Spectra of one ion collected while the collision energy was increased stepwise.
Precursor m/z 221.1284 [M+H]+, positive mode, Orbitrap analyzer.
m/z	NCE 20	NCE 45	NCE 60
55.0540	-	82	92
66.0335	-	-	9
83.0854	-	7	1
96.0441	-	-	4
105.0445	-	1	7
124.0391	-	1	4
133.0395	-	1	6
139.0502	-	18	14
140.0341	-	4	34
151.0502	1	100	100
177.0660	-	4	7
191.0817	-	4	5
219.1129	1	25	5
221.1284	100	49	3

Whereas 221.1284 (C12H17N2O2+) is the most intense fragment under gentle conditions, 151.0502 (C7H7N2O2+) prevails under harsh ones.
FRAGMENTS: 151.0502 C7H7N2O2+; 139.0502 C6H7N2O2+; 55.0540 C4H7+
FORMULA: C12H16N2O2
SMILES: CC1CCCN(c2cc(C(=O)O)ccn2)C1
